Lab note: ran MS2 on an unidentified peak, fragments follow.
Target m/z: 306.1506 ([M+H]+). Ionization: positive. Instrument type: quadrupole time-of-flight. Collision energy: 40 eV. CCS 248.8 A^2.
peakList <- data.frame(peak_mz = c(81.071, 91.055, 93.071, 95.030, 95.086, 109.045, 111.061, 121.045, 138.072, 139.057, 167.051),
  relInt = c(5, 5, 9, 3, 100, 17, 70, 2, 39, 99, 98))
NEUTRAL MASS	305.1427
PRECURSOR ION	C17H21FNO3+
DIAGNOSTIC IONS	109.045 = fluorobenzyl
FORMULA	C17H20FNO3
GROUPS	carboxylic acid; amide; benzene ring; aryl fluoride
SMILES	c1(C)cc(C(NC(=O)CC2=CCCCC2)C(=O)O)ccc1F
